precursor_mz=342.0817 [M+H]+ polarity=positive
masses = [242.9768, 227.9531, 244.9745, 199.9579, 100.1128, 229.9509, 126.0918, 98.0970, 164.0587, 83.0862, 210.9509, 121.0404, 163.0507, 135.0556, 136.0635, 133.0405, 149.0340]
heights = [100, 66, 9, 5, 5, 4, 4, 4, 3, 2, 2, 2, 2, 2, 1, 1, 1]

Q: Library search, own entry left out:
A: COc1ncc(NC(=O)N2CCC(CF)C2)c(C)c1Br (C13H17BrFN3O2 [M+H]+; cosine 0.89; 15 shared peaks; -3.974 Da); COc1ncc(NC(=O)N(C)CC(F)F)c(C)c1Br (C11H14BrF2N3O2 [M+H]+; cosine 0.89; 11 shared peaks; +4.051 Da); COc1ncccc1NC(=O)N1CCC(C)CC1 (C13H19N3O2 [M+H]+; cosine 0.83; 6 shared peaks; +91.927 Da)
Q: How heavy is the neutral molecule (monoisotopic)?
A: 341.0739
Q: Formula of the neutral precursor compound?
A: C14H20BrN3O2
Q: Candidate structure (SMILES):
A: O=C(Nc1cnc(OC)c(Br)c1C)N1CCCC1CC
Q: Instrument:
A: Bruker timsTOF Pro 2
Q: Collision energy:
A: 40 eV
Q: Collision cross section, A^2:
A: 173.5
